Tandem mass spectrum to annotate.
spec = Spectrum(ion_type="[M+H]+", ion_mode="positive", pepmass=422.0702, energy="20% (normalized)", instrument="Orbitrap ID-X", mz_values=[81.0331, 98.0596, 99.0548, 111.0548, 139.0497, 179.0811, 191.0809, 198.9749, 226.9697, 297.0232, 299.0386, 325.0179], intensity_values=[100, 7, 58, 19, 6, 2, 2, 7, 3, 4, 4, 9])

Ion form [M+H]+; neutral M computed as 422.0702 - 1.0073 = 421.0629.
Allowing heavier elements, C18H20BrN3O4 fits at -1.9 ppm (RDBE 10).
Working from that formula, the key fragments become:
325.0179 C13H14BrN2O3+, loss of C5H7NO
198.9749 C8H8BrO+, loss of C10H13N3O3
139.0497 C6H7N2O2+, loss of C12H14BrNO2
111.0548 C5H7N2O+, loss of C13H14BrNO3
99.0548 C4H7N2O+, loss of C14H14BrNO3
98.0596 C5H8NO+, loss of C13H13BrN2O3
81.0331 C5H5O+, loss of C13H16BrN3O3
The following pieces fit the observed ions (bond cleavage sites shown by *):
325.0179 *C(=O)CC(C)=NNC(=O)COc1ccc(C)cc1Br
198.9749 *COc1ccc(C)cc1Br
139.0497 *CC(=O)NN=C(C)CC(*)=O
98.0596 *NCc1ccco1
This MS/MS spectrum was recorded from CC(CC(=O)NCc1ccco1)=NNC(=O)COc1ccc(C)cc1Br, which has the formula C18H20BrN3O4.
